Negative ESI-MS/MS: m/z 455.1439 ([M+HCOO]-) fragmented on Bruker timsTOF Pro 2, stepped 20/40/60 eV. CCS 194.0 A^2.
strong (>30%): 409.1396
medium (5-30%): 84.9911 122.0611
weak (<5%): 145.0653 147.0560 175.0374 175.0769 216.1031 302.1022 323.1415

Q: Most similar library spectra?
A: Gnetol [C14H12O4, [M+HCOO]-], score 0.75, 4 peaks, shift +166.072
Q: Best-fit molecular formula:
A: C20H21F3N2O4
Q: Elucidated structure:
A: O=C(CCc1ccc(=O)[nH]c1)NC1(c2cccc(OC(F)(F)F)c2)CCOCC1
